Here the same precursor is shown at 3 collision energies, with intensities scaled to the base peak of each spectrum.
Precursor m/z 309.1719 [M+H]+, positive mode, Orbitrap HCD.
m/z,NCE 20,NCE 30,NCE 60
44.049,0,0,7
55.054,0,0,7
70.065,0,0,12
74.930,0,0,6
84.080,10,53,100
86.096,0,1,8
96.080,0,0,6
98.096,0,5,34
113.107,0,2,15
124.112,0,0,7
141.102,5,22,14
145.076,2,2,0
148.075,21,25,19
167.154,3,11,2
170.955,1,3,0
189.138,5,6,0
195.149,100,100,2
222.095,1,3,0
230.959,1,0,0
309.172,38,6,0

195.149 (C11H19N2O+) dominates at low energy and 84.080 (C5H10N+) at high energy.
FRAGMENTS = 195.149 C11H19N2O+; 167.154 C10H19N2+; 148.075 C9H10NO+; 141.102 C7H13N2O+; 113.107 C6H13N2+; 98.096 C6H12N+; 84.080 C5H10N+; 70.065 C4H8N+
FORMULA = C15H21FN4O2
SMILES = C1CCCNC(=O)C1N1CCC(Oc2ncc(F)cn2)CC1
